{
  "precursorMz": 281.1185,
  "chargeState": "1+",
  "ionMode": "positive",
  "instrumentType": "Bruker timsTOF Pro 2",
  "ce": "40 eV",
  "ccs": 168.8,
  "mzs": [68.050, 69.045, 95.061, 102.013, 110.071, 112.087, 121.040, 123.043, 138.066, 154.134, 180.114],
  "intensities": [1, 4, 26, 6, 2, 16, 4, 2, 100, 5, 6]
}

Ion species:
[M+H]+
exact_mass_neutral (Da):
280.1106
So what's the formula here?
C11H16N6OS
List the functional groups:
urea, pyrazole
Structure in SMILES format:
Cc1nn(C(C)C)c(C)c1NC(=O)Nc1nncs1
What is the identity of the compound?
3-[3,5-dimethyl-1-(propan-2-yl)-1H-pyrazol-4-yl]-1-(1,3,4-thiadiazol-2-yl)urea
